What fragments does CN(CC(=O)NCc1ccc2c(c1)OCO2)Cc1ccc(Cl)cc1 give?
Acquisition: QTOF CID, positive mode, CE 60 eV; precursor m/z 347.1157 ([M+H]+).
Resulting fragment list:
```
{77.039, 117} (C6H5+);
{79.054, 39} (C6H7+);
{89.039, 149} (C7H5+);
{90.046, 52} (C7H6+);
{99.000, 70};
{105.034, 65} (C7H5O+);
{125.016, 1000} (C7H6Cl+);
{135.044, 307} (C8H7O2+);
{165.071, 38};
{166.078, 45}
```
CCS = 184.5
